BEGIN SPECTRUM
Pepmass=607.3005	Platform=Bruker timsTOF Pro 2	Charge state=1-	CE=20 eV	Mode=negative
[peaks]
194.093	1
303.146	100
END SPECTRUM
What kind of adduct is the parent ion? [2M-H]-. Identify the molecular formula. C15H20N4O3. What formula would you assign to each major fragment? 303.146 C15H19N4O3-. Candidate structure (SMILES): Cc1noc(C)c1CNC(=O)c1n[nH]c2c1CC(C)OC2C.
